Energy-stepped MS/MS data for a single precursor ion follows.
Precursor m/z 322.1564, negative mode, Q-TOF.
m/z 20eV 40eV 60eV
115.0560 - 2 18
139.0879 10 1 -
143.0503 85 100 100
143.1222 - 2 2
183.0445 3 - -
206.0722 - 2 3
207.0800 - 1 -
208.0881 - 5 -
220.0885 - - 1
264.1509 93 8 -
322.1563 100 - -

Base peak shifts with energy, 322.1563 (C19H20N3O2-) first, then 143.0503 (C10H7O-) at the top of the ramp.
{"adduct": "[M-H]-", "fragments": "264.1509 C17H18N3-; 143.0503 C10H7O-; 115.0560 C9H7-", "formula": "C19H21N3O2", "smiles": "c1cccc2ccc(OCC(=O)Nc3ccnn3CC(C)C)cc12"}
